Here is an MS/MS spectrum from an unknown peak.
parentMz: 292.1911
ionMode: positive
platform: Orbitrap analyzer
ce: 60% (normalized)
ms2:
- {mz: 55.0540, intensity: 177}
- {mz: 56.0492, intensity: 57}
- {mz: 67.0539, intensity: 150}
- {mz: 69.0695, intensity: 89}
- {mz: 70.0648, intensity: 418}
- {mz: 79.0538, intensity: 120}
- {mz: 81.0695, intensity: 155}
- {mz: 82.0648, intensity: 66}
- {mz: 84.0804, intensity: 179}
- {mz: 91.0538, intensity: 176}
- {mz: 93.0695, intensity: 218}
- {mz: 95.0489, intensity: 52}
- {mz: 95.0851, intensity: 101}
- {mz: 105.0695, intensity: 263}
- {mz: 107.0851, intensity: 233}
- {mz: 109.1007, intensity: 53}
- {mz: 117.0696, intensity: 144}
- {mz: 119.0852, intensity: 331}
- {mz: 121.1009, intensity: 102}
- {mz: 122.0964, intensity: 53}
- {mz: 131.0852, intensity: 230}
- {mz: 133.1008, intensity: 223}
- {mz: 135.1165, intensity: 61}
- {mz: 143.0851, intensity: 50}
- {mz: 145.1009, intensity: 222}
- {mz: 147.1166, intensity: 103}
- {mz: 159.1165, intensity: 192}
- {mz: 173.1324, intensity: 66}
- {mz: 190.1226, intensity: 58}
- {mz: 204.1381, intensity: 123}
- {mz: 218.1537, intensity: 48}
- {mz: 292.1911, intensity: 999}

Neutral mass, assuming [M+H]+: 292.1911 - 1.0073 = 291.1838 Da.
5 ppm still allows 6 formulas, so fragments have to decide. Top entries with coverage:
C10H25N7OS -1.1 ppm, 51%
C17H25NO3 +1.3 ppm, 100%
C15H27F2NS +2.0 ppm, 49%
C12H26ClN5O +4.2 ppm, 36%
C11H26N5O2P +4.8 ppm, 61%
Fragment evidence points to C17H25NO3; deviation +1.3 ppm, 6 rings plus double bonds.
Proposed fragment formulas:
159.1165 C12H15+, loss of C5H11NO3
145.1009 C11H13+, loss of C6H13NO3
133.1008 C10H13+, loss of C7H13NO3
131.0852 C10H11+, loss of C7H15NO3
119.0852 C9H11+, loss of C8H15NO3
107.0851 C8H11+, loss of C9H15NO3
105.0695 C8H9+, loss of C9H17NO3
93.0695 C7H9+, loss of C10H17NO3
70.0648 C4H8N+, loss of C13H18O3; pyrrolinium (proline/pyrrolidine immonium)
The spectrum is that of 2-Oxostenine, C17H25NO3, SMILES CCC1C2CCCCN3C(=O)CC(C4C(C)C(=O)OC14)C23.
Predicted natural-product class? Alkaloids / Ornithine alkaloids
